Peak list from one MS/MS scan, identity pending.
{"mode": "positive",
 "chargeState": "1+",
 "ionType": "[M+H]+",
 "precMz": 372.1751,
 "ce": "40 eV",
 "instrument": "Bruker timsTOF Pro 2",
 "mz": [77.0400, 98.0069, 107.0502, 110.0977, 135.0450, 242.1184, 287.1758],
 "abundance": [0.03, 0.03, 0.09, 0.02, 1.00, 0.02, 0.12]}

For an [M+H]+ ion, the uncharged species has mass 372.1751 - 1.0073 = 371.1678 Da.
Mass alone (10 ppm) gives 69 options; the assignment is C20H25N3O2S, error +2.9 ppm, RDBE 10.
Interpretation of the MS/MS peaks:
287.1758 C17H23N2O2+, loss of C3H3NS
135.0450 C8H7O2+, loss of C12H19N3S; methylenedioxybenzyl or methoxybenzoyl
107.0502 C7H7O+, loss of C13H19N3OS
Taken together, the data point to COc1cccc(C(=O)N2CCC3(CC2)CC3N(C)Cc2nccs2)c1 (C20H25N3O2S).
